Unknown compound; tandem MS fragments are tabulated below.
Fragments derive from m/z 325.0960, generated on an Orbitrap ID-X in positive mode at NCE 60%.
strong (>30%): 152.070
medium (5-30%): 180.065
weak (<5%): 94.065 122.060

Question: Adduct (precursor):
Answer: [M+H]+
Question: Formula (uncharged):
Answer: C13H16N4O4S
Question: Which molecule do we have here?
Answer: 2-(5-methoxy-2-methyl-4-oxopyridin-1(4H)-yl)-N-(5-(methoxymethyl)-1,3,4-thiadiazol-2-yl)acetamide
Question: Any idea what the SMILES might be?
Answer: COCc1nnc(NC(=O)Cn2cc(OC)c(=O)cc2C)s1
